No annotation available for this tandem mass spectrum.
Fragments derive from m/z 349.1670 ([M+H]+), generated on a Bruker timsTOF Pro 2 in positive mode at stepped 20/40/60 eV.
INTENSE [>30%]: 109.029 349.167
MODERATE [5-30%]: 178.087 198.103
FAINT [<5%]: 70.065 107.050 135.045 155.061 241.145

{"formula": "C20H20N4O2", "groups": "amide, benzene ring, piperazine, furan, pyrimidine", "smiles": "Cc1occc1C(=O)N1CCN(c2ccnc(-c3ccccc3)n2)CC1", "name": "4-[4-(2-methylfuran-3-carbonyl)piperazin-1-yl]-2-phenylpyrimidine"}
